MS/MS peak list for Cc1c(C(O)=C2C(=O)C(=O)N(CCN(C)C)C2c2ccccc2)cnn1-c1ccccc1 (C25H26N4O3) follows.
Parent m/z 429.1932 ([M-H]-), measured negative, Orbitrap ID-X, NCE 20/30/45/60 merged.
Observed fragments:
**intense [> 30 %]** 157.076
**moderate [5–30 %]** 64.019; 92.050; 429.193
**faint [≤ 5 %]** 116.050
